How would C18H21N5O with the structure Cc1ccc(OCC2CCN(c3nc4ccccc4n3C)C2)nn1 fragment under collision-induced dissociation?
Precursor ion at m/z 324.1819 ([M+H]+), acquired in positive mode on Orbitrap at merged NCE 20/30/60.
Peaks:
100.112 6
106.029 2
160.087 46
184.087 11
186.102 10
214.134 100
225.066 4
324.182 30
